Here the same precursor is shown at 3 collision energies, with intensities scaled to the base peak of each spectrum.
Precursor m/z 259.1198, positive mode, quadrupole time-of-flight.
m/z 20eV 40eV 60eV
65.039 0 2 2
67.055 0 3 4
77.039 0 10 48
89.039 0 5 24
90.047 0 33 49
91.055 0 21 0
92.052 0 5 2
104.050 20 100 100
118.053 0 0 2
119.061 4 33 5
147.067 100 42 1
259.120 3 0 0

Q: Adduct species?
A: [M+H]+
Q: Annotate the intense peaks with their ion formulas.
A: 147.067 C7H7N4+; 77.039 C6H5+
Q: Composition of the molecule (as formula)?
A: C13H14N4O2
Q: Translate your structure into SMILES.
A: O=C(O)C1(n2nnc(-c3ccccc3)n2)CCCC1
Q: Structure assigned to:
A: 1-(5-phenyl-2H-1,2,3,4-tetrazol-2-yl)cyclopentane-1-carboxylic acid
